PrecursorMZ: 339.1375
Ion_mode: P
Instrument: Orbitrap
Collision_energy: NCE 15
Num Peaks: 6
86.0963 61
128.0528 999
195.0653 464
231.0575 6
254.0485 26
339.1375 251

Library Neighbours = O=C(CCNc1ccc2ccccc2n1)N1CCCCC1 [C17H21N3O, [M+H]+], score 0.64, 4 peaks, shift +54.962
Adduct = [M+H]+
Formula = C16H22N2O4S
Smiles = COc1cc(C(=O)NC(=S)N2CCCCC2)cc(OC)c1OC
